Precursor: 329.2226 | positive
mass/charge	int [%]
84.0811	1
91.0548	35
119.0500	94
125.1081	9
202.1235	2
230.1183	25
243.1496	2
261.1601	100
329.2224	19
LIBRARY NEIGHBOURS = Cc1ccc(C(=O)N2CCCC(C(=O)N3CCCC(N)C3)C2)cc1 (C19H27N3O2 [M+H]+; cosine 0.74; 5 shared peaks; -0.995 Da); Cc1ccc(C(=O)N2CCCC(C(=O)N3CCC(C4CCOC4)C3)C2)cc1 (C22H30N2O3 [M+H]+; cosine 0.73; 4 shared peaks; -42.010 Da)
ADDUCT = [M+H]+
CANDIDATE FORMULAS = C20H28N2O2 (+0.7 ppm), C10H26F2N8O2 (+2.0 ppm), C10H29FN8OS (-4.8 ppm), C13H25FN8O (+5.4 ppm); 19 CHNOPSFCl formulas within 10 ppm
FORMULA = C20H28N2O2
FRAGMENTS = 261.1601 C15H21N2O2+; 119.0500 C8H7O+; 91.0548 C7H7+
SMILES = Cc1ccc(C(=O)N2CCCC(C(=O)N(C)C(C)C3CC3)C2)cc1
INSTRUMENT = Bruker timsTOF Pro 2
COLLISION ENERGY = 20/40/60 eV combined
CCS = 183.6
